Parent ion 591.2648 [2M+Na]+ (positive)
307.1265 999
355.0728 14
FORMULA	C13H20N2O5
FRAGMENTS	307.1265 C13H20N2NaO5+
INSTRUMENT	Bruker timsTOF Pro 2
COLLISION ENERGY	20 eV
CCS	246.8
